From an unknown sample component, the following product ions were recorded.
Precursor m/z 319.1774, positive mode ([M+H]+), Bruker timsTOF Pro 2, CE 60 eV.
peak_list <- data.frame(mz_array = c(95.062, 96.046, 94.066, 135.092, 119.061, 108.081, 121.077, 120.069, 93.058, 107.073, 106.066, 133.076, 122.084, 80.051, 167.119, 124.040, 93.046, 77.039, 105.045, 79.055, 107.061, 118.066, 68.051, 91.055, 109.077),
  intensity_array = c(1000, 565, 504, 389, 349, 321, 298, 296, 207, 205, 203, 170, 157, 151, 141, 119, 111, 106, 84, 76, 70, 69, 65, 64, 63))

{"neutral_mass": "318.1692", "precursor_ion": "C16H23N4O3+", "fragments": "96.046 C5H6NO+; 95.062 C5H7N2+; 94.066 C6H8N+", "formula": "C16H22N4O3", "smiles": "c1nn(C)cc1C1OCCCC1CNC(=O)c1oc(C)nc1C", "name": "2,4-dimethyl-N-{[(2R,3S)-2-(1-methyl-1H-pyrazol-4-yl)oxan-3-yl]methyl}-1,3-oxazole-5-carboxamide"}
